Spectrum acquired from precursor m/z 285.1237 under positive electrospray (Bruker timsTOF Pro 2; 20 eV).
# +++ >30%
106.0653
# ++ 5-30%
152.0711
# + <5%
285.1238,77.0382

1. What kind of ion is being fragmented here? [M+H]+
2. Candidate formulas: C16H16N2O3 (+1.2 ppm), C8H20N4O5S (+3.5 ppm), C9H21FN4OS2 (+8.2 ppm); 33 CHNOPSFCl formulas within 10 ppm
3. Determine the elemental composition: C16H16N2O3
4. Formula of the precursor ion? C16H17N2O3+
5. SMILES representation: O=C(CNc1ccccc1)Nc1cccc2c1OCCO2
6. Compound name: N-(2,3-dihydro-1,4-benzodioxin-5-yl)-2-(phenylamino)acetamide
